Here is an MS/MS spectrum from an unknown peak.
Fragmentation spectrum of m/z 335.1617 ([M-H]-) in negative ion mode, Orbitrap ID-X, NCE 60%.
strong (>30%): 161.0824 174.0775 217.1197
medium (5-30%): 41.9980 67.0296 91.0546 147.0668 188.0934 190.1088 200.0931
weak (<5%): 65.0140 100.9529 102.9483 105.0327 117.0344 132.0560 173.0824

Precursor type [M-H]-; M(neutral) = 335.1617 + 1.0073 = 336.1690 Da.
Against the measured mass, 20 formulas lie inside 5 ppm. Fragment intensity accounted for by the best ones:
C13H20F4N6 +1.2 ppm, 73%
C18H20N6O -2.6 ppm, 98%
C20H23F3O -3.3 ppm, 33%
The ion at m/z 41.9980 discriminates the candidates: C18H20N6O gives CNO-, while C13H20F4N6 offers no subformula.
C18H20N6O explains the most fragment signal, so it is taken as the formula (-2.6 ppm, 12 rings plus double bonds).
Fragment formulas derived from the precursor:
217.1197 C10H13N6-, loss of C8H6O
190.1088 C9H12N5-, loss of C9H7NO
188.0934 C9H10N5-, loss of C9H9NO
174.0775 C8H8N5-, loss of C10H11NO
161.0824 C8H9N4-, loss of C10H10N2O
147.0668 C7H7N4-, loss of C11H12N2O
91.0546 C7H7-, loss of C11H12N6O
67.0296 C3H3N2-, loss of C15H16N4O
41.9980 CNO-, loss of C17H19N5; cyanate
Pieces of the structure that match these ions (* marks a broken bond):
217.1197 *NCCNc1cc(-n2cccn2)nc(C)n1
190.1088 *CNc1cc(-n2cccn2)nc(C)n1
188.0934 *CNc1cc(-n2cccn2)nc(C)n1
174.0775 *Nc1cc(-n2cccn2)nc(C)n1
The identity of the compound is C(CNC(=O)Cc1ccccc1)Nc1cc(-n2cccn2)nc(C)n1, formula C18H20N6O.
